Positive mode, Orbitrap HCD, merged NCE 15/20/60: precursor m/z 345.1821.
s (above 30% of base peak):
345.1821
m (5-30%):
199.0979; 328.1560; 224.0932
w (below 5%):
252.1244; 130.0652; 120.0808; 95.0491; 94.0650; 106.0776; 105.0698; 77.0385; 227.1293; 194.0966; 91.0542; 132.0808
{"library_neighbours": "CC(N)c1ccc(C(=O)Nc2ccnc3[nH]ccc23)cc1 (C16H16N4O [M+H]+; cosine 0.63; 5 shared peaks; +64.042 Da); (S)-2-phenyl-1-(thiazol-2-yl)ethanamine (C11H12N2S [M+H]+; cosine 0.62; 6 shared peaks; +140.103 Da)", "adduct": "[M+H]+", "candidate_formulas": "C20H20N6 (-0.4 ppm), C13H30Cl2N4O2 (+0.7 ppm), C18H29ClO4 (-1.8 ppm); 27 CHNOPSFCl formulas within 5 ppm", "formula": "C20H20N6", "fragments": "328.1560 C20H18N5+; 252.1244 C14H14N5+; 224.0932 C12H10N5+", "diagnostic_ions": "77.0385 = phenyl", "groups": "aniline nitrogen, benzene ring, pyrazole, pyrimidine", "smiles": "Cc1ccc(Nc2nc(Nc3ccccc3)c3cnn(C)c3n2)cc1C"}
